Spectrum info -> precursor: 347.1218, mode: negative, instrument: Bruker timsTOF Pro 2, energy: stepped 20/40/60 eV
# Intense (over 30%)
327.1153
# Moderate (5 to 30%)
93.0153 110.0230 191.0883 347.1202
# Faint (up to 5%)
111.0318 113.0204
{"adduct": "[M-H]-", "neutral_mass": "348.1285", "candidate_formulas": "C18H18F2N2O3 (+1.5 ppm), C14H27Cl2FO4 (+5.8 ppm), C12H21ClN6O4 (-6.3 ppm); 84 CHNOPSFCl formulas within 10 ppm", "formula": "C18H18F2N2O3", "neutral_losses": "FH (hydrogen fluoride) to 327.1153", "rdbe": "10", "smiles": "C1CCCC(NC(=O)c2ccc(C(N)=O)o2)(c2ccc(F)cc2F)C1"}
